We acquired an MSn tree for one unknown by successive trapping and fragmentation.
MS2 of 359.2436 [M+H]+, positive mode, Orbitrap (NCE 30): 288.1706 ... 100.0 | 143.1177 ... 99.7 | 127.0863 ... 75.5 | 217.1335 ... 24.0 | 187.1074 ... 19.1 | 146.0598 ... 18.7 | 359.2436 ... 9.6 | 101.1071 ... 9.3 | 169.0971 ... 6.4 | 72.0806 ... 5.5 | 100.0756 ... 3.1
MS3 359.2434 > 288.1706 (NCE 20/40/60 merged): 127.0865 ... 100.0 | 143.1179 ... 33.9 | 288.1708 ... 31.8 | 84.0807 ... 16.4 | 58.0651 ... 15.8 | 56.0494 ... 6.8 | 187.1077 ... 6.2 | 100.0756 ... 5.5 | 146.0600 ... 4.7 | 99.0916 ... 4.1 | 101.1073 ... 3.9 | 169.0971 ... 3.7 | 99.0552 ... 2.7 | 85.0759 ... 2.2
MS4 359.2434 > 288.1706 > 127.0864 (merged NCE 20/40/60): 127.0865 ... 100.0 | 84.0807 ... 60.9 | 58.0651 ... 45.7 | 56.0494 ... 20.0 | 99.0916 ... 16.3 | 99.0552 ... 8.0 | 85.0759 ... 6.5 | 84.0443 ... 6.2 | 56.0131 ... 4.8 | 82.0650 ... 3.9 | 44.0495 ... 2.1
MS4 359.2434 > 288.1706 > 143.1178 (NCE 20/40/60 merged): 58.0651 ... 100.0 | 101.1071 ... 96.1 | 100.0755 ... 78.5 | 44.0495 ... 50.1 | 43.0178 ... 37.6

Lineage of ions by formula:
C20H31N4O2+ -(C4H9N)-> C16H22N3O2+ -(C10H11NO)-> C6H11N2O+
C20H31N4O2+ -(C4H9N)-> C16H22N3O2+ -(C9H7NO)-> C7H15N2O+
{"formula": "C20H30N4O2", "smiles": "CC(=O)N1CCCN(C(=O)NCC(c2ccccc2)N2CCCC2)CC1"}
